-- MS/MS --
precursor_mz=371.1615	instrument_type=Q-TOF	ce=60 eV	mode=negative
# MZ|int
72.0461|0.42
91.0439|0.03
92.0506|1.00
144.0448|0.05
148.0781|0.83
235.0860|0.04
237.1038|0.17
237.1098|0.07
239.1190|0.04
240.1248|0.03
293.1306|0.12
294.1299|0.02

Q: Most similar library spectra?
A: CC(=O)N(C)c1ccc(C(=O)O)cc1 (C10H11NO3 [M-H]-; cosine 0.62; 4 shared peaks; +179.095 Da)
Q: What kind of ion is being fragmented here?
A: [M+HCOO]-
Q: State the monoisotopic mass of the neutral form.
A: 326.1630
Q: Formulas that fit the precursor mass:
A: C19H22N2O3 (+0.8 ppm), C12H22N8OS (-1.3 ppm), C11H26N4O5S (+2.8 ppm), C13H24F2N2O5 (-6.2 ppm), C14H28F2N2S2 (-8.9 ppm); 41 CHNOPSFCl formulas within 10 ppm
Q: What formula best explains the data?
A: C19H22N2O3
Q: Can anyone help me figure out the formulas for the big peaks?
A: 293.1306 C18H17N2O2-; 239.1190 C15H15N2O-; 237.1038 C15H13N2O-; 235.0860 C15H11N2O-; 148.0781 C9H10NO-; 144.0448 C9H6NO-; 92.0506 C6H6N-; 72.0461 C3H6NO-
Q: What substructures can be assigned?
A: amide; methoxy; benzene ring
Q: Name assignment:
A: N-[3-(1-methoxyethyl)phenyl]-3-propanamidobenzamide
Q: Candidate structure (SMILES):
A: CCC(=O)Nc1cccc(C(=O)Nc2cccc(C(C)OC)c2)c1
